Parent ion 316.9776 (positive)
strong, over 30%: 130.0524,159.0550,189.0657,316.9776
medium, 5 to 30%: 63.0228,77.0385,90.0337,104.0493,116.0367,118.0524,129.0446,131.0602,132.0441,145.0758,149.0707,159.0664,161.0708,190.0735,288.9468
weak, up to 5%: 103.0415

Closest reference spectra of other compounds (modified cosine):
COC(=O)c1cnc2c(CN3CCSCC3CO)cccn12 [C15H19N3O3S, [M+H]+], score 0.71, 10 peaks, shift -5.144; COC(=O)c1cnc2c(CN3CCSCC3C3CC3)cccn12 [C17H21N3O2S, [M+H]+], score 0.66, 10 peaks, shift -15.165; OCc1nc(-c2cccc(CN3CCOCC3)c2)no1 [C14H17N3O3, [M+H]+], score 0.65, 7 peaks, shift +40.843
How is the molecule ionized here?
[M+H]+
Neutral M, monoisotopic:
315.9709
Molecular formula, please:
C10H9IN2O2
Assign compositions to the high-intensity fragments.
190.0735 C10H10N2O2+; 189.0657 C10H9N2O2+; 159.0550 C9H7N2O+; 130.0524 C8H6N2+; 129.0446 C8H5N2+
Index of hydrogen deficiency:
7
Resolved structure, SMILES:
COC(=O)c1ccc2c(I)n(C)nc2c1
Instrument:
Orbitrap ID-X, MSn scans merged into one pseudo-MS2
Which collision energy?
stepped or merged NCE 20/40/45/60
